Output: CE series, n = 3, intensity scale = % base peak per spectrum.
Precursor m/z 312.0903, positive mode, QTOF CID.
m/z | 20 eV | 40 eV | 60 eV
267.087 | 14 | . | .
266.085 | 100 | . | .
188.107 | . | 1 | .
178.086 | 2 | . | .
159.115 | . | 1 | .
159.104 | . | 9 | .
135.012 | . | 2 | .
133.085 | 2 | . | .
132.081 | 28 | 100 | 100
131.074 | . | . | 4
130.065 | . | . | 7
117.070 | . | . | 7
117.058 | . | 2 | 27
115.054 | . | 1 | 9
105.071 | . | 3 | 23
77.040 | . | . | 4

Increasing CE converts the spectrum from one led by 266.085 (C13H16NO3S+) to one led by 132.081 (C9H10N+).
- Adduct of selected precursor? [M+H]+
- Propose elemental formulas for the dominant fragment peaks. 266.085 C13H16NO3S+, 132.081 C9H10N+, 117.058 C8H7N+, 105.071 C8H9+
- Proposed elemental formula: C14H17NO5S
- Structural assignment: C(=O)(C(C)S(C)(=O)=O)N1CCc2ccccc2C1C(=O)O
